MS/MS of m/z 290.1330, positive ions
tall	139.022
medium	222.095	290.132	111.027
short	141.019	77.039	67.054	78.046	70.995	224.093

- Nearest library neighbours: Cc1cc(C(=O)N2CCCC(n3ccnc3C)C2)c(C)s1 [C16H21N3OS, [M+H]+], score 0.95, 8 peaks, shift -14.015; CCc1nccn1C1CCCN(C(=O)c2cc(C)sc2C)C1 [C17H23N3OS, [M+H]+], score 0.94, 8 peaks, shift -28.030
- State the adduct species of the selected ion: [M+H]+
- What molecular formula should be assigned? C15H19N3OS
- Top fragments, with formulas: 222.095 C12H16NOS+, 139.022 C7H7OS+, 111.027 C6H7S+
- Structure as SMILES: Cc1cc(C(=O)N2CCCC(n3ccnc3)C2)c(C)s1
- Which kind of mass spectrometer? Bruker timsTOF Pro 2
- Which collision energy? stepped 20/40/60 eV
- CCS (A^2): 169.0
